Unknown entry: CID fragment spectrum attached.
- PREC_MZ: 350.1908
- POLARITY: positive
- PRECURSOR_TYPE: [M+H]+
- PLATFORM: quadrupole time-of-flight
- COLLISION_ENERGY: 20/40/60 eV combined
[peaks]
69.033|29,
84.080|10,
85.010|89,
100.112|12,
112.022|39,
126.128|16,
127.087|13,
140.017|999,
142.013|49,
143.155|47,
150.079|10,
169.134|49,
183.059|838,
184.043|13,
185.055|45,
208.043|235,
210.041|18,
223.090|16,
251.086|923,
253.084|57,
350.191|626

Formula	C18H27N3O2S
Smiles	Cc1cc(NC(=O)C2CC2)sc1C(=O)NCCN(C(C)C)C1CC1
